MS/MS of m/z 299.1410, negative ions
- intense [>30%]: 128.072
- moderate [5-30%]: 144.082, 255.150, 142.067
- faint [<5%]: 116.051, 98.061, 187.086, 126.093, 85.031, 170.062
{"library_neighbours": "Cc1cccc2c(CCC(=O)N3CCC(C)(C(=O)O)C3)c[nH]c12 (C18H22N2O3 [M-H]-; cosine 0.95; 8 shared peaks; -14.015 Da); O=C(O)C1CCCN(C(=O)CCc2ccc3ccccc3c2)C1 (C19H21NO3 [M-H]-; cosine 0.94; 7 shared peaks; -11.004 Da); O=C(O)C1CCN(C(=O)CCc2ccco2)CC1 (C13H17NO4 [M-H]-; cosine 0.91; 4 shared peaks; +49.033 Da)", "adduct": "[M-H]-", "formula": "C17H20N2O3", "groups": "carboxylic acid; amide; benzene ring; indole; pyrrolidine", "smiles": "c12ccccc1[nH]cc2CCC(=O)N1CCC(C)(C(=O)O)C1", "instrument": "Bruker timsTOF Pro 2", "collision_energy": "40 eV", "ccs": "166.5"}
